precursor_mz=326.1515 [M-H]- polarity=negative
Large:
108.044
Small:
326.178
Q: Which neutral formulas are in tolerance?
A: C18H21N3O3 (+1.5 ppm), C14H25F3NO2P (+3.9 ppm), C11H26FN5OS2 (+7.6 ppm); 36 CHNOPSFCl formulas within 10 ppm
Q: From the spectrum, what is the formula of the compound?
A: C18H21N3O3
Q: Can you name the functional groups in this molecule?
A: amide; benzene ring
Q: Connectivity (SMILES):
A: C1(c2cc(C(=O)N(C)CC(=O)Nc3c(C)cccc3C)no2)CC1
Q: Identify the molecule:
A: 2-[1-(5-cyclopropyl-1,2-oxazol-3-yl)-N-methylformamido]-N-(2,6-dimethylphenyl)acetamide
Q: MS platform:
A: Bruker timsTOF Pro 2
Q: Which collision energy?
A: 20/40/60 eV combined
Q: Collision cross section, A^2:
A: 190.5
